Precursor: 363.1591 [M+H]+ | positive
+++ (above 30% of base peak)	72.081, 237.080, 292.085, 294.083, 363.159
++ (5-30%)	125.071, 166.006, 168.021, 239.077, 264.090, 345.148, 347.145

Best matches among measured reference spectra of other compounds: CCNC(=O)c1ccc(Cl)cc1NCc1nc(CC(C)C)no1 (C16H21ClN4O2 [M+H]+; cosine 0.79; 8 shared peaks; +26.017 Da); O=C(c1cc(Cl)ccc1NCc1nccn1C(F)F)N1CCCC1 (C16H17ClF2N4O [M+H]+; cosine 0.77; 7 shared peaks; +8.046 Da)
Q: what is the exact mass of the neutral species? 362.1510
Candidate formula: C18H23ClN4O2
Best-matching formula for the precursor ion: C18H24ClN4O2+
MS2 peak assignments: 345.148 C18H22ClN4O+, 292.085 C14H15ClN3O2+, 264.090 C13H15ClN3O+, 237.080 C12H14ClN2O+, 168.021 C8H7ClNO+, 166.006 C8H5ClNO+, 125.071 C6H9N2O+, 72.081 C4H10N+
Precursor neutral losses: H2O (water) to 345.148, C4H9N (pyrrolidine) to 292.085
Compound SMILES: CC(C)Cc1noc(CNc2cc(Cl)ccc2C(=O)N2CCCC2)n1
Which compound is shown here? 5-chloro-N-{[3-(2-methylpropyl)-1,2,4-oxadiazol-5-yl]methyl}-2-(pyrrolidine-1-carbonyl)aniline
Instrument: Bruker timsTOF Pro 2
Collision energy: 20 eV
CCS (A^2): 185.8
